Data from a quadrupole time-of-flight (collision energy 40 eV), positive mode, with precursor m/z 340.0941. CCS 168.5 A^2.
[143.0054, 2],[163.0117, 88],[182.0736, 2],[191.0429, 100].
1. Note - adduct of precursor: [M+H]+
2. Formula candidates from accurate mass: C12H16F3N3O3S (+1.1 ppm), C9H15ClF5N5O (-5.0 ppm), C17H14ClN5O (-5.5 ppm); 84 CHNOPSFCl formulas within 10 ppm
3. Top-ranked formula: C12H16F3N3O3S
4. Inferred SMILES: CCn1cc(C(=O)N(C)C2CCS(=O)(=O)C2)c(C(F)(F)F)n1
5. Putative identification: N-(1,1-dioxo-1lambda6-thiolan-3-yl)-1-ethyl-N-methyl-3-(trifluoromethyl)-1H-pyrazole-4-carboxamide
